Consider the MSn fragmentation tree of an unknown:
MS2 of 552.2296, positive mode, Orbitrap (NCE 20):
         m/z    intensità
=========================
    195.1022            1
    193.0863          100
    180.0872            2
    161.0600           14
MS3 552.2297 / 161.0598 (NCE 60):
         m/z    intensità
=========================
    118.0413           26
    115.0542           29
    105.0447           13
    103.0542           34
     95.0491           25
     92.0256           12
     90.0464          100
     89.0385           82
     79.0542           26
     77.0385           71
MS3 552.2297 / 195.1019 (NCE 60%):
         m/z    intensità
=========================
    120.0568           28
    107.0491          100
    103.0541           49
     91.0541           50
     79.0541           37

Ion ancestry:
C23H38NO14+, minus C13H29NO12 gives C10H9O2+
C23H38NO14+, minus C12H23NO11 gives C11H15O3+
{"adduct": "[M+NH4]+", "formula": "C23H34O14", "class": "Organooxygen compounds / Carbohydrates and carbohydrate conjugates", "name": "Isosyringinoside", "smiles": "COc1cc(C=CCOC2OC(CO)C(O)C(O)C2O)cc(OC)c1OC1OC(CO)C(O)C(O)C1O"}
